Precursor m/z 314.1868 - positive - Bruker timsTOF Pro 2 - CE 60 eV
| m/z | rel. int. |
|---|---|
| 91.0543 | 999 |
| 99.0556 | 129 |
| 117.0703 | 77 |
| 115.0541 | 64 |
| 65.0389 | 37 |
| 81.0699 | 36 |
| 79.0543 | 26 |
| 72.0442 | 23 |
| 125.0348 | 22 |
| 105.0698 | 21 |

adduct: [M+H]+
formula: C18H23N3O2
smiles: Cc1cc(NC(=O)N(C)C2CCC(c3ccccc3)CC2)no1
